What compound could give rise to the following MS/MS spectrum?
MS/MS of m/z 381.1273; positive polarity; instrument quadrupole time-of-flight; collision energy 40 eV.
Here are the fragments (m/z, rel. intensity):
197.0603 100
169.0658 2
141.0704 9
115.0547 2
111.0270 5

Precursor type [M+H]+; M(neutral) = 381.1273 - 1.0073 = 380.1200 Da.
Formula: C21H20N2O3S, +1.5 ppm, RDBE 13 (one of 147 candidates at 10 ppm).
Explaining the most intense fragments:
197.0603 C13H9O2+, loss of C8H12N2OS
141.0704 C11H9+, loss of C10H12N2O3S
111.0270 C6H7S+, loss of C15H14N2O3
Q: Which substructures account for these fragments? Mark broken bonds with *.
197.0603 *C(=O)c1ccc(Oc2ccccc2)cc1
111.0270 *CCc1cccs1
Pretty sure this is O=C(CNC(=O)c1ccc(Oc2ccccc2)cc1)NCCc1cccs1 - formula checks out as C21H20N2O3S.
